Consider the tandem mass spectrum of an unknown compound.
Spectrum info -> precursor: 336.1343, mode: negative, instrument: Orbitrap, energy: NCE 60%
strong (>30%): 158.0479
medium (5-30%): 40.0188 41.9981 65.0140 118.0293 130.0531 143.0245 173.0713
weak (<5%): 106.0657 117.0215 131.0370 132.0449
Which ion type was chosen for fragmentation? [M-H]-
Formula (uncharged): C19H19N3O3
Does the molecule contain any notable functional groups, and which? amide; alcohol; methoxy; benzene ring; pyrazole
Suggested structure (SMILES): COc1cccc(-c2cc(C(=O)Nc3cc(CO)ccc3C)[nH]n2)c1
